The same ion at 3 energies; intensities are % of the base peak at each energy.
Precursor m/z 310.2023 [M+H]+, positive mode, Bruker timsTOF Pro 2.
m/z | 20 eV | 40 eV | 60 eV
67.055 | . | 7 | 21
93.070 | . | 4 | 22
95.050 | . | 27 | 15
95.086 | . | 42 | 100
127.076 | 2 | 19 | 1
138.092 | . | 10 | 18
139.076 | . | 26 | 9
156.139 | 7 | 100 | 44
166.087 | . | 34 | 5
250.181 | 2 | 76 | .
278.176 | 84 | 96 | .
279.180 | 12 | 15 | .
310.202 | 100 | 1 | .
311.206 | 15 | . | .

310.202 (C17H28NO4+) rules the low-energy spectrum, and 95.086 (C7H11+) rules the high-energy one.
{"fragments": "278.176 C16H24NO3+, 250.181 C15H24NO2+, 166.087 C9H12NO2+, 156.139 C9H18NO+, 139.076 C8H11O2+, 138.092 C8H12NO+, 127.076 C7H11O2+, 95.086 C7H11+", "formula": "C17H27NO4", "smiles": "COC(=O)C1CCC(C(=O)N2CCOC3(CCCCC3)C2)C1"}
